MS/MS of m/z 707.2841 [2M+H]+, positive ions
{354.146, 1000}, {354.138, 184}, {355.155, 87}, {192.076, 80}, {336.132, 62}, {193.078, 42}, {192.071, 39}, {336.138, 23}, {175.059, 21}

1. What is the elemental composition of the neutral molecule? C19H19N3O4
2. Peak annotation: 354.146 C19H20N3O4+; 192.076 C9H10N3O2+
3. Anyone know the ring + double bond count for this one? 12
4. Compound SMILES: Cc1ccccc1C(CC(=O)O)NC(=O)Cn1c(=O)[nH]c2ccccc21
5. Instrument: Bruker timsTOF Pro 2
6. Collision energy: 20 eV
7. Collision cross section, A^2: 258.5
